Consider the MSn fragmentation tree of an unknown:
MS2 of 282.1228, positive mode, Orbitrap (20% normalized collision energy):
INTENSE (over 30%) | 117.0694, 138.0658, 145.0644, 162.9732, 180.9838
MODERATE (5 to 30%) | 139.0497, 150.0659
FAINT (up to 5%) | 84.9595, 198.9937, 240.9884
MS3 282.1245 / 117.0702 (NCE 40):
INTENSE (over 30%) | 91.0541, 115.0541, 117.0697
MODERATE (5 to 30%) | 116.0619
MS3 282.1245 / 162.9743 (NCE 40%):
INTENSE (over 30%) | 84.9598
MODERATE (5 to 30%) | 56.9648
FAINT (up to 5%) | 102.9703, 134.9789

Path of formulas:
C16H16N3O2+, minus C7H7N3O2 gives C9H9+
Adduct: [M+H-H2O]+
Formula: C16H17N3O3
Smiles: C(c1ccccc1)C(CNC(=O)c1cc(C)ncn1)C(=O)O
